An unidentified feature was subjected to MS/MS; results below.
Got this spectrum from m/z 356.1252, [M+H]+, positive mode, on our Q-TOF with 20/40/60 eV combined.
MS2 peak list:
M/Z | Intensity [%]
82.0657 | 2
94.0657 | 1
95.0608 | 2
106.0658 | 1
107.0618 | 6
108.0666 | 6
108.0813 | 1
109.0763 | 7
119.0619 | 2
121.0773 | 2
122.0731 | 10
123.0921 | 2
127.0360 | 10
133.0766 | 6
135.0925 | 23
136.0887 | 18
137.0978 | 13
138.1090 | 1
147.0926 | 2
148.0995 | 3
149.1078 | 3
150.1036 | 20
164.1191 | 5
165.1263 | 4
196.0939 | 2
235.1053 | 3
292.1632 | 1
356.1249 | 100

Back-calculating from [M+H]+, 356.1252 - 1.0073 yields a neutral mass of 355.1179 Da.
10 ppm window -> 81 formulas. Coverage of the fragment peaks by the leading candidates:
C13H20F3N3O3S +0.5 ppm, 100%
C14H24F2NO3PS -0.9 ppm, 100%
C11H17N9O3S +1.2 ppm, 100%
C16H19F2N3O2S +3.7 ppm, 100%
Coverage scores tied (C16H19F2N3O2S, C11H17N9O3S); formula set to C16H19F2N3O2S (+3.7 ppm, RDBE 8).
Identify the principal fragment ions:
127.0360 C7H5F2+, loss of C9H15N3O2S
109.0763 C6H9N2+, loss of C10H11F2NO2S
108.0666 C6H8N2+, loss of C10H12F2NO2S
Fragment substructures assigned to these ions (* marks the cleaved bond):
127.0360 *Cc1c(F)cccc1F
109.0763 *CCc1c(*)cnn1C
108.0666 *CCc1c(*)cnn1C
Structure: O=S(=O)(Cc1c(F)cccc1F)N(C)C1CCCc2c1cnn2C (C16H19F2N3O2S).
